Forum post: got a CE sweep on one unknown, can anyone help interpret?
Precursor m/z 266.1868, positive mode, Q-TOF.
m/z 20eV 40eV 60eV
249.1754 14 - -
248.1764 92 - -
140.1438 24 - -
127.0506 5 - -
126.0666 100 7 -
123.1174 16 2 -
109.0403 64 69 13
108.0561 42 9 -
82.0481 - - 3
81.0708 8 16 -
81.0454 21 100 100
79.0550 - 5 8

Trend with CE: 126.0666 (C5H8N3O+) dominant early, 81.0454 (C4H5N2+) dominant late.
1. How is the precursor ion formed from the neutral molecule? [M+H]+
2. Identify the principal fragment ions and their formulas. 248.1764 C14H22N3O+; 140.1438 C9H18N+; 126.0666 C5H8N3O+; 123.1174 C9H15+; 109.0403 C5H5N2O+; 108.0561 C5H6N3+; 81.0708 C6H9+; 81.0454 C4H5N2+
3. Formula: C14H23N3O2
4. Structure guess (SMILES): C(=O)(Cc1ccn[nH]1)NC(C)(CO)C1CCCCC1
